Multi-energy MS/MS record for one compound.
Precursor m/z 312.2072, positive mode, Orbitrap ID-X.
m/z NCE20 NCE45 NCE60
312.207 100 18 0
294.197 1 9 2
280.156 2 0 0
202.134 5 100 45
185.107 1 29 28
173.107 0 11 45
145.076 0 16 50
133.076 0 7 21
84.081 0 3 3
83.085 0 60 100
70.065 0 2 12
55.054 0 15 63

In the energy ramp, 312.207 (C19H26N3O+) starts as the base peak and 83.085 (C6H11+) ends as it.
Question: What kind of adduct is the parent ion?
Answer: [M+H]+
Question: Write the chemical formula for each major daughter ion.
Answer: 202.134 C12H16N3+; 185.107 C12H13N2+; 173.107 C11H13N2+; 145.076 C9H9N2+; 133.076 C8H9N2+; 83.085 C6H11+; 70.065 C4H8N+; 55.054 C4H7+
Question: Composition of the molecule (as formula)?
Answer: C19H25N3O
Question: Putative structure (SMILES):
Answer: O=C(C1CCCCC1)N1CCCC(c2nc3ccccc3[nH]2)C1
